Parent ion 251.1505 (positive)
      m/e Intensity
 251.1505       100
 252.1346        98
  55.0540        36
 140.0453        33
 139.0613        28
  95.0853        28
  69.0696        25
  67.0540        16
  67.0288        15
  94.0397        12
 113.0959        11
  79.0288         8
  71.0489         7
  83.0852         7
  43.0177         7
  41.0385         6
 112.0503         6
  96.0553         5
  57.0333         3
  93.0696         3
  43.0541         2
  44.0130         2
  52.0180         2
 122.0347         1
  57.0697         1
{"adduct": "[M+H]+", "candidate_formulas": "C12H18N4O2 (+1.0 ppm), C12H26OS2 (+2.9 ppm), C9H19FN4O3 (-3.6 ppm), C7H19ClN8 (+4.4 ppm)", "formula": "C12H18N4O2", "smiles": "CC(Nc1ccc(C(N)=O)nn1)C1CCOCC1", "instrument": "Orbitrap ID-X", "collision_energy": "stepped or merged NCE 20/45/60"}
